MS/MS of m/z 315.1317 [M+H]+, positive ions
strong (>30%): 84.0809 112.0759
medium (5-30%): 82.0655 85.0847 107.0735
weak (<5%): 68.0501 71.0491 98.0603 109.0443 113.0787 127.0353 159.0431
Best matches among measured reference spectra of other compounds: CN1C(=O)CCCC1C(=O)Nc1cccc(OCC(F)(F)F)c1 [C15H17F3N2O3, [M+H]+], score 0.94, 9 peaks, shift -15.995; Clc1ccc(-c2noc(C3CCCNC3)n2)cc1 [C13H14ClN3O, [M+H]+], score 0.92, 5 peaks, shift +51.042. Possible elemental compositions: C11H23ClN2O6 (-0.1 ppm), C15H17F3N2O2 (+0.7 ppm), C20H20ClF (+2.1 ppm); 47 CHNOPSFCl formulas within 10 ppm. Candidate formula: C15H17F3N2O2. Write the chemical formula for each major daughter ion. 112.0759 C6H10NO+, 107.0735 C7H9N+, 84.0809 C5H10N+, 82.0655 C5H8N+, 71.0491 C4H7O+. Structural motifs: amide, lactam, benzene ring, trifluoromethyl. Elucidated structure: Cc1c(NC(=O)C2CCCC(=O)N2C)cccc1C(F)(F)F. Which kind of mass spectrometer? Bruker timsTOF Pro 2. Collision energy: 60 eV. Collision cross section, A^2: 168.7.
